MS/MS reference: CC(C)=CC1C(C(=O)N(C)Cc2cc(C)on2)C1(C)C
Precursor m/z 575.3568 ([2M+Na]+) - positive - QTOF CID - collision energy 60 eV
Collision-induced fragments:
299.174 999 C16H24N2NaO2+
204.137 27 C11H19NNaO+
151.112 619 C10H15O+
133.102 39 C10H13+
123.117 842 C9H15+
109.101 41 C8H13+
109.065 68 C7H9O+
106.027 37 C4H5NNaO+
95.086 28 C7H11+
81.070 183 C6H9+
79.055 26 C6H7+
